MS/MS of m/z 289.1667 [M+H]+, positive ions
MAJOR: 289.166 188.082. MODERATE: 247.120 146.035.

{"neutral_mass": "288.1586", "formula": "C15H20N4O2", "fragments": "247.120 C12H15N4O2+; 188.082 C10H10N3O+; 146.035 C7H4N3O+", "smiles": "CC(C)n1ncc2cc(C(=O)NCC3CCOC3)cnc21", "instrument": "Bruker timsTOF Pro 2", "collision_energy": "20 eV", "ccs": "173.9"}
